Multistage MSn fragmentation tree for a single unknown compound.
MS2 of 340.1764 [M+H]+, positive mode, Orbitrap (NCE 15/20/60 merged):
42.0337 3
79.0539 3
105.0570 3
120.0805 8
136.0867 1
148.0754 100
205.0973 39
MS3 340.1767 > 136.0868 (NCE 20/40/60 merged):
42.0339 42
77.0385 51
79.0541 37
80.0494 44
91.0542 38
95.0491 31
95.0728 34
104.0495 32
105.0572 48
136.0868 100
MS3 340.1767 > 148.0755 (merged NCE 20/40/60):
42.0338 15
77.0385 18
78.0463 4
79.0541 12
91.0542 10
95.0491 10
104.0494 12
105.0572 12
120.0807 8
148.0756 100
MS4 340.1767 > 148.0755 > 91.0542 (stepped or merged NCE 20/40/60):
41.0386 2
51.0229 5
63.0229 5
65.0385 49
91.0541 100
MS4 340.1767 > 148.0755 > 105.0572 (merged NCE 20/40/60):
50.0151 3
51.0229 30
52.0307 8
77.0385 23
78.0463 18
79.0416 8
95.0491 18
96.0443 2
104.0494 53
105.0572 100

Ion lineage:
C18H22N5O2+ -(C11H12N2O2)-> C7H10N3+
C18H22N5O2+ -(C9H12N4O)-> C9H10NO+ -(C2H3NO)-> C7H7+
C18H22N5O2+ -(C9H12N4O)-> C9H10NO+ -(C2H3O)-> C7H7N+
1. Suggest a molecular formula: C18H21N5O2
2. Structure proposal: CCn1cccc1-c1noc(CNC(=O)c2ccc(N(C)C)cc2)n1
3. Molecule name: 4-(dimethylamino)-N-((3-(1-ethyl-1H-pyrrol-2-yl)-1,2,4-oxadiazol-5-yl)methyl)benzamide
